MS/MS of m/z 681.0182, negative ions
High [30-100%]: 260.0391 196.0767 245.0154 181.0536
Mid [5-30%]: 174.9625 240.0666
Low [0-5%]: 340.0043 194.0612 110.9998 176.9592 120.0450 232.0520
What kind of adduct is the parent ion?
[2M-H]-
What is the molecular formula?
C14H12ClNO5S
What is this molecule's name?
3-chloro-4-[(3-hydroxyphenyl)(methyl)sulfamoyl]benzoic acid
What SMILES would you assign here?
CN(c1cccc(O)c1)S(=O)(=O)c1ccc(C(=O)O)cc1Cl
Which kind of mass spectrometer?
Bruker timsTOF Pro 2
Energy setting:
60 eV
Collision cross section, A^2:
228.5
